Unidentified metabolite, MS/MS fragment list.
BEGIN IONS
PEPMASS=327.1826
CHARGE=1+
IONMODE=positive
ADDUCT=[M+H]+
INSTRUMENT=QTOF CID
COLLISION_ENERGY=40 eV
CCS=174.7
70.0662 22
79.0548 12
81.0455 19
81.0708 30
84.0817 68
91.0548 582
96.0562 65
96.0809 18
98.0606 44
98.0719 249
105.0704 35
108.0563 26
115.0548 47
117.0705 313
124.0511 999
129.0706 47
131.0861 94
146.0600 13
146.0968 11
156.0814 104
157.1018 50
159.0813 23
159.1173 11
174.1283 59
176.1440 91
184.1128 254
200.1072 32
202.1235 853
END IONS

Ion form [M+H]+; neutral M computed as 327.1826 - 1.0073 = 326.1753.
Got 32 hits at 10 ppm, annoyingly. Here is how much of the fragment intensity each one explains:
C15H23FN4O3 -0.3 ppm, 88%
C18H22N4O2 +3.2 ppm, 97%
C13H23ClN8 +5.8 ppm, 62%
C15H26N4O2S -7.1 ppm, 87%
C11H19FN10O +7.9 ppm, 97%
Tied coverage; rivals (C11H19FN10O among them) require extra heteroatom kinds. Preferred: C18H22N4O2, +3.2 ppm, RDBE 10.
Explaining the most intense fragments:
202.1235 C13H16NO+, loss of C5H7N3O
184.1128 C13H14N+, loss of C5H9N3O2
156.0814 C11H10N+, loss of C7H13N3O2
124.0511 C5H6N3O+, loss of C13H17NO
117.0705 C9H9+, loss of C9H14N4O2
98.0719 C4H8N3+, loss of C14H15NO2
91.0548 C7H7+, loss of C11H16N4O2; benzyl/tropylium
Substructures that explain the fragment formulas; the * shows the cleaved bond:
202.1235 *C(=O)N1CCCCC1Cc1ccccc1
124.0511 *C(=O)Nc1ccn(C)n1
117.0705 *CC(*)Cc1ccccc1
98.0719 *Nc1ccn(C)n1
Correct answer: Cn1ccc(NC(=O)C(=O)N2CCCCC2Cc2ccccc2)n1 with formula C18H22N4O2
